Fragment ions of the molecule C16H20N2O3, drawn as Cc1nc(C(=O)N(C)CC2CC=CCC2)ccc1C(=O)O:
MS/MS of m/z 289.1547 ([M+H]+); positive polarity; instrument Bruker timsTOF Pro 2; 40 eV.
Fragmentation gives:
>30%: m/z 177.0666 [C9H9N2O2+] / 136.0398 [C7H6NO2+]
5-30%: m/z 195.0764 [C9H11N2O3+] / 118.0291 [C7H4NO+] / 108.0454 [C6H6NO+] / 95.0858 [C7H11+] / 93.0700 [C7H9+] / 93.0343 [C6H5O+] / 90.0339 [C6H4N+] / 67.0545 [C5H7+]
<5%: m/z 94.0292 [C5H4NO+] / 80.0497 [C5H6N+]
CCS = 171.1
